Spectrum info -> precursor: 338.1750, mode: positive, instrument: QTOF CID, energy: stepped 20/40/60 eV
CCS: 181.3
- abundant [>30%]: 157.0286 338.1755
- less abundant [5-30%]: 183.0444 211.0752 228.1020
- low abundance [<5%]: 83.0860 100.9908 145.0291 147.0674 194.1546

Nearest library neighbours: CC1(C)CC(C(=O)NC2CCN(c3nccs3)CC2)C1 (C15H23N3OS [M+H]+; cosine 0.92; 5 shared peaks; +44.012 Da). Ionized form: [M+H]+. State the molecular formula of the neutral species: C16H24ClN5O. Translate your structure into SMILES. Nc1ncnc(N2CCC(NC(=O)CC3CCCC3)CC2)c1Cl.
